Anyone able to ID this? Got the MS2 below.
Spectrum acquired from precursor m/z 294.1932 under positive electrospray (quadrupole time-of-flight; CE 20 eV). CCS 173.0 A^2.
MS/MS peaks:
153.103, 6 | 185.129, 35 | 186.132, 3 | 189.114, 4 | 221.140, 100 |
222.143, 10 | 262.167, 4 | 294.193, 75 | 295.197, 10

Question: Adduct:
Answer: [M+H]+
Question: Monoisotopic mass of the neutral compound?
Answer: 293.1852
Question: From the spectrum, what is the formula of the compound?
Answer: C14H23N5O2
Question: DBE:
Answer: 6
Question: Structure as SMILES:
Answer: CCNC(=O)CN1CC(OC)CC1c1nc(C2CC2)n[nH]1
